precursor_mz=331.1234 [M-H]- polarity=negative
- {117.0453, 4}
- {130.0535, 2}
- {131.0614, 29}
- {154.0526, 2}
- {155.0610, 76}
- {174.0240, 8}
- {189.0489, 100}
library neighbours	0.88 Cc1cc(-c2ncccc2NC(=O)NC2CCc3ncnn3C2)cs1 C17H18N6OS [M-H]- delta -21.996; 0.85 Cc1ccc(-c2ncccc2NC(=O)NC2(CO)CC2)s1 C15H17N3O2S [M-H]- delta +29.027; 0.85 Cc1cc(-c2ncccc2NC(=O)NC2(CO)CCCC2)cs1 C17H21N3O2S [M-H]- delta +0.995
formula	C16H20N4O2S
groups	amide, urea, pyridine, thiophene
smiles	c1cc(-c2ncccc2NC(=O)NC(C)C(=O)N(C)C)sc1C
instrument	Bruker timsTOF Pro 2
collision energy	40 eV
ccs	191.2
